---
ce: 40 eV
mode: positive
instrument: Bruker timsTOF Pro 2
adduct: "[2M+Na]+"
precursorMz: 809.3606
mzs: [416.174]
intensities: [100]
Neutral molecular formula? C23H24FN3O2. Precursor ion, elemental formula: C46H48F2N6NaO4+. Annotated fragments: 416.174 C23H24FN3NaO2+. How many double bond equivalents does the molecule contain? 13.
